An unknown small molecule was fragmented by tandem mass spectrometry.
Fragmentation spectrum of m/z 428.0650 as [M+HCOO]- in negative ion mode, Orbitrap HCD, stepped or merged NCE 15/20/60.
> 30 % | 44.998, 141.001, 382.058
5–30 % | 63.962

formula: C17H18FNO4S2
groups: sulfone; sulfonamide; benzene ring; pyrrolidine; aryl fluoride
smiles: c1(F)cccc(CS(=O)(=O)N2CCC(S(=O)(=O)c3ccccc3)C2)c1
